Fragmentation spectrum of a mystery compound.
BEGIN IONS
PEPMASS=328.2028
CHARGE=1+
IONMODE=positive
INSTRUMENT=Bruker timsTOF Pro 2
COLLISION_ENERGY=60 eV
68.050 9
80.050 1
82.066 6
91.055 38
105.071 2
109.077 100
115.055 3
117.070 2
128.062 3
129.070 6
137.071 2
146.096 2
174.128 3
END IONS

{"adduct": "[M+H]+", "precursor_ion": "C19H26N3O2+", "formula": "C19H25N3O2", "rdbe": "9", "groups": "amide, alcohol, benzene ring, piperidine, pyrazole", "name": "2-(3,5-dimethyl-1H-pyrazol-4-yl)-1-[3-(hydroxymethyl)-3-phenylpiperidin-1-yl]ethan-1-one", "smiles": "Cc1n[nH]c(C)c1CC(=O)N1CCCC(CO)(c2ccccc2)C1"}
